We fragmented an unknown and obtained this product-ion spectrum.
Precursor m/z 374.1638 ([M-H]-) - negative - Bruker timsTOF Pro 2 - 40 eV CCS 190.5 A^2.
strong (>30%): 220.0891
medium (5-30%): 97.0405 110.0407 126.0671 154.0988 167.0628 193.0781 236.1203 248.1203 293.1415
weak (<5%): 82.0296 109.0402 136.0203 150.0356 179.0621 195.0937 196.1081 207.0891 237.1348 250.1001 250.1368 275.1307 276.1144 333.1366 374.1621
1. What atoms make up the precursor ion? C18H21FN5O3-
2. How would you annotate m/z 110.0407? C6H5FN-
3. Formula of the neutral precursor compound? C18H22FN5O3
4. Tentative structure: Cc1cc(NC(=O)CN2CCN(CC(=O)Nc3ccc(F)cc3)CC2)on1
